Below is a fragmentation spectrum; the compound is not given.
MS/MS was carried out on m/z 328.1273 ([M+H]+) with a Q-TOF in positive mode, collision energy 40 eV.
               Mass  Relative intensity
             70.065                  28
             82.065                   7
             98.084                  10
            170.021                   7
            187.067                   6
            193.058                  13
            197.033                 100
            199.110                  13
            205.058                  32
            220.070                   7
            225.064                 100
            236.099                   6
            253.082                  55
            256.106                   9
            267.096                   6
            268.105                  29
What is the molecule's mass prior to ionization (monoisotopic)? 327.1195. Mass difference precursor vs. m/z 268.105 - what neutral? C2H4O2. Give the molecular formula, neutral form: C15H16F3N3O2. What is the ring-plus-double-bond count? 8. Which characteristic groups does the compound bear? amide, methoxy, aniline nitrogen, nitrile, benzene ring, piperazine, trifluoromethyl. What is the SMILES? COCC(=O)N1CCN(c2ccc(C#N)cc2C(F)(F)F)CC1.
